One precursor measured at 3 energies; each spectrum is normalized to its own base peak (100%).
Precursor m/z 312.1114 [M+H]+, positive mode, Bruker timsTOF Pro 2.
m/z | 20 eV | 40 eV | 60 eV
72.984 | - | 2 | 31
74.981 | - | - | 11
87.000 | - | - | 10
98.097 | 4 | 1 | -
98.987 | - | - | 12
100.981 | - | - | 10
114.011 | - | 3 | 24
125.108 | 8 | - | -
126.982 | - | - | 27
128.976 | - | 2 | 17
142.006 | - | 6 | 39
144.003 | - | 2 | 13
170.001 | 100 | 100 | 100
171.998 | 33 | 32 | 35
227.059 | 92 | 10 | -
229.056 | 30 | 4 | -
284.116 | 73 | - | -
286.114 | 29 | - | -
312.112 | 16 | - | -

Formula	C14H18ClN3O3
Smiles	CCC1C(=O)NCCCN1C(=O)c1cnc(OC)c(Cl)c1
